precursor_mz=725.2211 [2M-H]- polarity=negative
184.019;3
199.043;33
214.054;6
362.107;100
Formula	C18H21NO5S
Fragments	362.107 C18H20NO5S-; 214.054 C9H12NO3S-; 199.043 C9H11O3S-
Smiles	COc1c(C)cc(S(=O)(=O)NC(Cc2ccccc2)C(=O)O)cc1C
Instrument	Bruker timsTOF Pro 2
Collision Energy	20/40/60 eV combined
Ccs	250.3
